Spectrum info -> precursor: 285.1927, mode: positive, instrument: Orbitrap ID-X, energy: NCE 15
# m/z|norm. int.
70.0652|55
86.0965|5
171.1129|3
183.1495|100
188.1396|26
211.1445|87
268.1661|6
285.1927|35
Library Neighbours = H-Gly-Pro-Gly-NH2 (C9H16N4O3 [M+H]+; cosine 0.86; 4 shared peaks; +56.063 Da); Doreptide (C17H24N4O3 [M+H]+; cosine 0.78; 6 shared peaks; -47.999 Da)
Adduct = [M+H]+
Formula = C13H24N4O3
Diagnostic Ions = 86.0965 = leucine/isoleucine immonium; 70.0652 = pyrrolinium (proline/pyrrolidine immonium)
Groups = amide, secondary amine, pyrrolidine
Smiles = CC(C)CC(NC(=O)C1CCCN1)C(=O)NCC(N)=O
Name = Melanostatin
Reported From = Streptomyces clavifer
